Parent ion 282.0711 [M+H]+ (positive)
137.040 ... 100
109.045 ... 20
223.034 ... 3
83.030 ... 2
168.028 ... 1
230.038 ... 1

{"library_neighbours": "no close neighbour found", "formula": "C12H12FN3O2S", "fragments": "137.040 C8H6FO+; 109.045 C7H6F+", "smiles": "c1(NC(=O)c2cc(C)ccc2F)nc(COC)ns1", "name": "2-fluoro-N-[3-(methoxymethyl)-1,2,4-thiadiazol-5-yl]-5-methylbenzamide", "instrument": "Bruker timsTOF Pro 2", "collision_energy": "40 eV", "ccs": "157.7"}
